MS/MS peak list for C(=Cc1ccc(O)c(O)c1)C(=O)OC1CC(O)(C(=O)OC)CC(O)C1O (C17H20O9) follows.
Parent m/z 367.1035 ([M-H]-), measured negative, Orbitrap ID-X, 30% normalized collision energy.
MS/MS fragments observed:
135.0444 <5> [C8H7O2-];
161.0234 <100> [C9H5O3-];
173.0446 <2> [C7H9O5-];
367.1025 <12> [C17H19O9-]
